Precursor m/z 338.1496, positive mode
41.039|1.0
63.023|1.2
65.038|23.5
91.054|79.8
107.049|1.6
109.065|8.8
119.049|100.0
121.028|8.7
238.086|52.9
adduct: [M+H]+
candidate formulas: C7H19F4N9S (+0.9 ppm), C19H19N3O3 (-0.9 ppm), C15H23F3NO2P (+1.4 ppm), C12H24F4NO3P (-2.0 ppm), C13H24ClF4NO2 (-2.5 ppm); 23 CHNOPSFCl formulas within 5 ppm
formula: C19H19N3O3
precursor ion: C19H20N3O3+
fragments: 238.086 C15H12NO2+; 119.049 C8H7O+; 91.054 C7H7+
smiles: c1cc(C(=O)NNC(=O)C2CC2)ccc1NC(=O)c1ccccc1C
instrument: Orbitrap ID-X, MSn scans merged into one pseudo-MS2
collision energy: NCE 15/20/40/60 merged
